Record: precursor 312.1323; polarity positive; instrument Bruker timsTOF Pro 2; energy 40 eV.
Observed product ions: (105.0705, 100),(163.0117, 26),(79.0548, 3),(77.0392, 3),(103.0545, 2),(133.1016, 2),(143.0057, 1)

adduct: [M+H]+
neutral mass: 311.1245
candidate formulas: C7H18ClF4N7 (+0.6 ppm), C15H16F3N3O (+1.5 ppm), C17H17N3O3 (-6.3 ppm), C8H13F4N9 (+6.5 ppm), C10H17N9OS (-8.5 ppm); 36 CHNOPSFCl formulas within 10 ppm
formula: C15H16F3N3O
fragments: 163.0117 C5H2F3N2O+
smiles: Cc1ccccc1CC(C)NC(=O)c1nc[nH]c1C(F)(F)F
name: N-[1-(2-methylphenyl)propan-2-yl]-5-(trifluoromethyl)-1H-imidazole-4-carboxamide
